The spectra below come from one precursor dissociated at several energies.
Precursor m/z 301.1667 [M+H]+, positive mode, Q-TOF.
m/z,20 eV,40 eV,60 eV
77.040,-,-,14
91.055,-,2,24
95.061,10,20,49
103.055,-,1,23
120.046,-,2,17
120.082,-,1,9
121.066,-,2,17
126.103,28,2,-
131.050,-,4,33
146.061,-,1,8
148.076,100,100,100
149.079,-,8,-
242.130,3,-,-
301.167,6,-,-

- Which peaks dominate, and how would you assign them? 148.076 C9H10NO+; 131.050 C9H7O+; 126.103 C6H12N3+; 121.066 C8H9O+; 120.046 C7H6NO+; 103.055 C8H7+; 95.061 C5H7N2+; 91.055 C7H7+
- Neutral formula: C16H20N4O2
- Enter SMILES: CN(Cc1ccn(C)n1)C(=O)C1NCCOc2ccccc21
